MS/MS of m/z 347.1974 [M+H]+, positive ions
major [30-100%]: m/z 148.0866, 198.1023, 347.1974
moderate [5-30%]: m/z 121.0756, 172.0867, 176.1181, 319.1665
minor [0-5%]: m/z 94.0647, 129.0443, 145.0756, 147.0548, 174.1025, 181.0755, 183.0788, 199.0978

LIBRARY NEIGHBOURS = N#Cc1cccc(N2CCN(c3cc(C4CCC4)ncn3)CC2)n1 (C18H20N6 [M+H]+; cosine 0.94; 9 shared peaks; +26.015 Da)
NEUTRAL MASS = 346.1906
CANDIDATE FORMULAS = C20H22N6 (-1.4 ppm), C22H25F3 (-2.1 ppm), C10H28FN6O4P (+2.2 ppm), C9H24F2N8O4 (+3.7 ppm), C15H30F3O3P (+4.8 ppm); 21 CHNOPSFCl formulas within 5 ppm
FORMULA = C20H22N6
FRAGMENTS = 319.1665 C18H19N6+; 198.1023 C12H12N3+; 148.0866 C8H10N3+
NEUTRAL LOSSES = C2H4 (ethylene) to 319.1665
RDBE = 13
GROUPS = benzene ring; piperazine; pyrimidine
SMILES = c1ccc2nc(N3CCN(c4cc(C5CCC5)ncn4)CC3)cnc2c1
INSTRUMENT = Orbitrap ID-X
COLLISION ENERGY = NCE 20/45/60 merged
